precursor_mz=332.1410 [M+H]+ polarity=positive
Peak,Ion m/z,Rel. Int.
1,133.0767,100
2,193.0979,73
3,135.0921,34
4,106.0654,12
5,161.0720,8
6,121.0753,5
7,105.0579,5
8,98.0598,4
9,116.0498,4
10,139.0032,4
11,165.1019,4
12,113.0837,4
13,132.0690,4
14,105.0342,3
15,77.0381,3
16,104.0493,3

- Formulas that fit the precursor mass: C10H24ClFN5O2P (-0.9 ppm), C17H18FN3O3 (+1.5 ppm), C14H23Cl2N5 (+2.0 ppm), C9H23ClFN7OS (-6.1 ppm), C12H24F3N3S2 (-8.0 ppm); 53 CHNOPSFCl formulas within 10 ppm
- Molecular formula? C17H18FN3O3
- Major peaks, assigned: 135.0921 C8H11N2+, 121.0753 C7H9N2+, 106.0654 C7H8N+
- Key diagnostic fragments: 77.0381 = phenyl
- Substructure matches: amide, methoxy, aniline nitrogen, benzene ring, aryl fluoride
- Structure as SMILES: COCC(=O)Nc1cccc(NCC(=O)Nc2cccc(F)c2)c1
- Instrument: Bruker timsTOF Pro 2
- CE: 40 eV
- Collision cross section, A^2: 185.2
